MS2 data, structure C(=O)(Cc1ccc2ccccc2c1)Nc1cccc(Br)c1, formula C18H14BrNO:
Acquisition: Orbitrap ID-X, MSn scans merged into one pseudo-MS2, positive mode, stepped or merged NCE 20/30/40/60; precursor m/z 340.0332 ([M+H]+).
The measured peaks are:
m=63.0229 h=4
m=65.0386 h=4
m=66.0463 h=2
m=89.0385 h=5
m=91.0541 h=6
m=93.0571 h=15
m=115.0541 h=62
m=133.0645 h=2
m=141.0696 h=100
m=171.9753 h=14
m=340.0329 h=32
